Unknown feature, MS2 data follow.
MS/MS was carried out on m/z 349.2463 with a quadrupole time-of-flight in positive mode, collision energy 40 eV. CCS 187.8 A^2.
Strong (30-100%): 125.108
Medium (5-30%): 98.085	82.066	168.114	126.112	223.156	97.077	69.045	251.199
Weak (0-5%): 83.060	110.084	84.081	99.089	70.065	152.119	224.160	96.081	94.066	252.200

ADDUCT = [M+H]+
NEUTRAL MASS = 348.2386
PRECURSOR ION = C16H29N8O+
FORMULA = C16H28N8O
RDBE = 7
SMILES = CCCCn1nnnc1CN1CCN(C(C)c2nc(CC)no2)CC1
